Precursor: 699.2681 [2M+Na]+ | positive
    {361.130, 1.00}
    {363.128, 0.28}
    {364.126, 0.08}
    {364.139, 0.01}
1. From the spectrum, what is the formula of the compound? C17H23ClN2O3
2. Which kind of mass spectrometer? Bruker timsTOF Pro 2
3. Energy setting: stepped 20/40/60 eV
4. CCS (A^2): 249.4
